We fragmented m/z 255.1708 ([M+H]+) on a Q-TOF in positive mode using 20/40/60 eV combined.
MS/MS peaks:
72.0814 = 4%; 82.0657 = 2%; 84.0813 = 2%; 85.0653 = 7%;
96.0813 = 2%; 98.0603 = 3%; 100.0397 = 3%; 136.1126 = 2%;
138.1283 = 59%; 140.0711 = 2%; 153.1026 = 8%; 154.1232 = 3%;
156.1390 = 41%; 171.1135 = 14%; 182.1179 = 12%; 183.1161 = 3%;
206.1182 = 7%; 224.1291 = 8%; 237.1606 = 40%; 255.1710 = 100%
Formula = C13H22N2O3
Rdbe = 4
Smiles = CNC(=O)CC(=O)N1CC(C)(C)OC2CCCC21
